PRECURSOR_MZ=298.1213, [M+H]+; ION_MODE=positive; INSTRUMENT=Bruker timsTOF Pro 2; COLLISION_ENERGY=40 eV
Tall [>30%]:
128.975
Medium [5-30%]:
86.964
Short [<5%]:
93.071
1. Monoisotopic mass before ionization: 297.1132
2. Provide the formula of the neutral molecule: C15H20ClNO3
3. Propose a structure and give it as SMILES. O=C(c1ccoc1Cl)N1CCCC1C1CCCCC1O
4. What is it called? 2-[1-(2-chlorofuran-3-carbonyl)pyrrolidin-2-yl]cyclohexan-1-ol
